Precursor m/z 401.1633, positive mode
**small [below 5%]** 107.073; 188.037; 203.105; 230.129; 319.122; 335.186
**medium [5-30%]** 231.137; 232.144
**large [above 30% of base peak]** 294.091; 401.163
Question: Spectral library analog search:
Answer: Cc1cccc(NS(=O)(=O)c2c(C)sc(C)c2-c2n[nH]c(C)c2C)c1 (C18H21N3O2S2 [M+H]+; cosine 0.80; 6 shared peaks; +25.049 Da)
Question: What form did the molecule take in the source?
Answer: [M+H]+
Question: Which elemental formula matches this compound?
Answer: C20H24N4O3S
Question: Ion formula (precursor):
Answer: C20H25N4O3S+
Question: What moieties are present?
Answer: aniline nitrogen; sulfonamide; benzene ring
Question: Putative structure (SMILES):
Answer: c1cc(NS(=O)(=O)c2c(-c3nc(C4CCC4)no3)c(C)n(C)c2C)ccc1C
Question: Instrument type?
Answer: Orbitrap ID-X
Question: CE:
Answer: NCE 20%
